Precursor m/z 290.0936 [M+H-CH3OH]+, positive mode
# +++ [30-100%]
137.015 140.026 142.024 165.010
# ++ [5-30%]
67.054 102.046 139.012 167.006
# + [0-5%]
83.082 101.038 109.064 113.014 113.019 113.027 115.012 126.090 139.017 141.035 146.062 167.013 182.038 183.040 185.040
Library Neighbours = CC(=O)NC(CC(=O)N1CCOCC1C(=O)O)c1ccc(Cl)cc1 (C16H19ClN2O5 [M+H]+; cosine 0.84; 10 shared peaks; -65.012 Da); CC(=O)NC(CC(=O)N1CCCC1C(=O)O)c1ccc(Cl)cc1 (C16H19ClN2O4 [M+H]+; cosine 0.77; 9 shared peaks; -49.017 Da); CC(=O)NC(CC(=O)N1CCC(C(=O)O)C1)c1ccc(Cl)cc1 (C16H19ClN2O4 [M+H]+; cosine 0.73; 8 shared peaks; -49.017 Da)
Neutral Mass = 321.1132
Formula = C17H20ClNO3
Precursor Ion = C16H17ClNO2+
Smiles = COC(=O)CC(NC(=O)CC1C=CCC1)c1ccccc1Cl
Instrument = Bruker timsTOF Pro 2
Collision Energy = 40 eV
Ccs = 160.2
